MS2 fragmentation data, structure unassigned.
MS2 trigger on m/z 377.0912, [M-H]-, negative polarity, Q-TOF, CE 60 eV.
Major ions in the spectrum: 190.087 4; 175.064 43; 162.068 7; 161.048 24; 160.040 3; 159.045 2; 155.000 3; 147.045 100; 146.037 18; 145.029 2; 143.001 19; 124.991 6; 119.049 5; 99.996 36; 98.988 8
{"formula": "C18H19ClN2O5", "name": "2-[2-(4-chloro-1H-pyrrole-2-carbonyl)-6,7-dimethoxy-1,2,3,4-tetrahydroisoquinolin-1-yl]acetic acid", "smiles": "c12cc(OC)c(OC)cc1CCN(C(=O)c1cc(Cl)c[nH]1)C2CC(=O)O"}
